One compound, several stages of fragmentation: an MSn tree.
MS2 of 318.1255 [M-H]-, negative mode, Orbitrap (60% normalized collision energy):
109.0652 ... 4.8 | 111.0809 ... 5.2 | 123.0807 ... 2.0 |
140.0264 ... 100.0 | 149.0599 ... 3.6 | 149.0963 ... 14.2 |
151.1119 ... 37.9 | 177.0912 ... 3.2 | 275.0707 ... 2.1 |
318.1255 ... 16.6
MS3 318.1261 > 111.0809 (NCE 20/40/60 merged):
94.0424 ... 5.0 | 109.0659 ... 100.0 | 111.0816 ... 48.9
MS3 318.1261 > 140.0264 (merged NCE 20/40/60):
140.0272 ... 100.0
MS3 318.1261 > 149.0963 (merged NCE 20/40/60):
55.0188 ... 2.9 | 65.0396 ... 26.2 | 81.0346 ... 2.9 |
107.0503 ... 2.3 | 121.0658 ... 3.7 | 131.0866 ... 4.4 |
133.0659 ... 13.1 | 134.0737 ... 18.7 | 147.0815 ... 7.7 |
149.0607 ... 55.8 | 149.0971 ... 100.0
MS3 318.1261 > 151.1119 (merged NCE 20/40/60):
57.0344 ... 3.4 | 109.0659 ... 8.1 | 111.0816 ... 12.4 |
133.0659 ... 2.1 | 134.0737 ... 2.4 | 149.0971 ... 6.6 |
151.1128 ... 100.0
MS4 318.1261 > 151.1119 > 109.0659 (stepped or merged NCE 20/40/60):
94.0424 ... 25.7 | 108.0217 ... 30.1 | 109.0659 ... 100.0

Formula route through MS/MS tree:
C18H21ClNO2- -(C11H10ClNO)-> C7H11O-
C18H21ClNO2- -(C11H14O2)-> C7H7ClN-
C18H21ClNO2- -(C8H8ClNO)-> C10H13O-
C18H21ClNO2- -(C8H6ClNO)-> C10H15O- -(C3H6)-> C7H9O-
Composition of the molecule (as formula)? C18H22ClNO2. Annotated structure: Cc1ccc(NC(=O)C23CCC(C)(C(=O)C2)C3(C)C)cc1Cl.
